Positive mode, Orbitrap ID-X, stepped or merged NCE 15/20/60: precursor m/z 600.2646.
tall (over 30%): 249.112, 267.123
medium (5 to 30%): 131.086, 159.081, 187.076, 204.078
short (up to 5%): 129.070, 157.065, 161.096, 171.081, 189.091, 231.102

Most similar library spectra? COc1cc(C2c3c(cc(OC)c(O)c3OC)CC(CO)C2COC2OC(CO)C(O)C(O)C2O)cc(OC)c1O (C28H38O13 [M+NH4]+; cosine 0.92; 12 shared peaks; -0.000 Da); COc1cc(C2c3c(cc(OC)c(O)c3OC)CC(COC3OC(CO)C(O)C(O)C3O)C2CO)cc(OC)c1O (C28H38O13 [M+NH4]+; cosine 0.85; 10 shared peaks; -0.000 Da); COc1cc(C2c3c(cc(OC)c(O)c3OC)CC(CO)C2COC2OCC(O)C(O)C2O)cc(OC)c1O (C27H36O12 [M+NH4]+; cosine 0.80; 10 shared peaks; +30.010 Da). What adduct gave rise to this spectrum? [M+NH4]+. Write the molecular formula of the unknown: C28H38O13. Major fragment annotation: 267.123 C14H19O5+; 249.112 C14H17O4+; 231.102 C14H15O3+; 204.078 C12H12O3+; 189.091 C12H13O2+; 187.076 C12H11O2+; 159.081 C11H11O+; 157.065 C11H9O+. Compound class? Lignans, neolignans and related compounds > Lignan glycosides. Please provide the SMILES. OCC1C(CO)Cc2c(cc(OC)c(OC3OC(CO)C(O)C(O)C3O)c2OC)C1c1cc(OC)c(O)c(OC)c1.
